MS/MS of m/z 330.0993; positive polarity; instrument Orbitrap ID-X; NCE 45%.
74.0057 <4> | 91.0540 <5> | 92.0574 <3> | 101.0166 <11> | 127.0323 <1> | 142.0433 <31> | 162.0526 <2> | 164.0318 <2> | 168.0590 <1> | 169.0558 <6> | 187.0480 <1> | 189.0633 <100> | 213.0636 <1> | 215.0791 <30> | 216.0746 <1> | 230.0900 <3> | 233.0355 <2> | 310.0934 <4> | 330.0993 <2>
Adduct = [M+H]+
Candidate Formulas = C13H14F3N5S (-0.5 ppm), C12H16ClF4N3O (+0.7 ppm), C10H21ClFN5S2 (+2.8 ppm), C18H19NOS2 (+3.7 ppm), C14H19NO6S (-3.9 ppm); 33 CHNOPSFCl formulas within 5 ppm
Formula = C13H14F3N5S
Fragments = 310.0934 C13H14F2N5S+; 215.0791 C10H10F3N2+; 189.0633 C8H8F3N2+; 142.0433 C5H8N3S+; 101.0166 C3H5N2S+
Smiles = Cc1nsc(N2CCN(c3ccc(C(F)(F)F)cn3)CC2)n1
